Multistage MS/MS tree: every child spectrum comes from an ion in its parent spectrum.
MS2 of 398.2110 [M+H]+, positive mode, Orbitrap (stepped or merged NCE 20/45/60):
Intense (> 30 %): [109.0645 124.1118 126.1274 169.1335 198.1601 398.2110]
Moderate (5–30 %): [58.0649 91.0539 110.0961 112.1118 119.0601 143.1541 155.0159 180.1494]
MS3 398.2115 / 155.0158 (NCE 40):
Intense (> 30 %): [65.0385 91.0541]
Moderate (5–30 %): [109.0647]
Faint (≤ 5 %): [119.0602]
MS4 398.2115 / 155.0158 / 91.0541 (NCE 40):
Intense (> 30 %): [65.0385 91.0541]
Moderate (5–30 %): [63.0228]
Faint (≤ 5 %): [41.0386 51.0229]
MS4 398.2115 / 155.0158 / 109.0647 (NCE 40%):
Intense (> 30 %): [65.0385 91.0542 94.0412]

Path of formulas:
C19H32N3O4S+, minus C12H25N3O2 gives C7H7O2S+, minus O2S gives C7H7+
1. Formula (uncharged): C19H31N3O4S
2. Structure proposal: Cc1ccc(S(=O)(=O)NC(C(=O)NCC2(C)CCN(C)CC2)C(C)O)cc1
